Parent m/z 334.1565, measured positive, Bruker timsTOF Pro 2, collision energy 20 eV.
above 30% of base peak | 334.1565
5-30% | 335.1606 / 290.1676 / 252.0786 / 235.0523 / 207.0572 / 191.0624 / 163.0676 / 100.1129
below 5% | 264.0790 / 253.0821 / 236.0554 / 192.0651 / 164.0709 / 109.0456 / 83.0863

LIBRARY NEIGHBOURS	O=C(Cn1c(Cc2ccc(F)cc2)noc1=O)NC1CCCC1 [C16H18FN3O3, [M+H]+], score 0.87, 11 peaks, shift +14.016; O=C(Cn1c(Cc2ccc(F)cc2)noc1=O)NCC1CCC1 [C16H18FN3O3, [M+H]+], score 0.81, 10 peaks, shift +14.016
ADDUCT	[M+H]+
NEUTRAL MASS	333.1489
FORMULA	C17H20FN3O3
GROUPS	amide, benzene ring, piperidine, aryl fluoride
NAME	3-[(4-fluorophenyl)methyl]-4-[2-(2-methylpiperidin-1-yl)-2-oxoethyl]-4,5-dihydro-1,2,4-oxadiazol-5-one
SMILES	n1(CC(=O)N2CCCCC2C)c(Cc2ccc(F)cc2)noc1=O
